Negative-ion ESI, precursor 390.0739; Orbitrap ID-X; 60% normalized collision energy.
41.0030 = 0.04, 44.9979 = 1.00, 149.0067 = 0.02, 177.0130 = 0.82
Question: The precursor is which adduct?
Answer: [M+HCOO]-
Question: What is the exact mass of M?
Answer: 345.0759
Question: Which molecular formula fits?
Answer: C14H14F3N3O2S
Question: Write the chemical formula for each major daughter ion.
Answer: 41.0030 C2HO-
Question: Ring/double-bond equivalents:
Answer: 8
Question: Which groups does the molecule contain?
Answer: amide, thiophene, trifluoromethyl
Question: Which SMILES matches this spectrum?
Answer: C(C(C)C(=O)NCC(F)(F)F)n1nc(-c2cccs2)ccc1=O
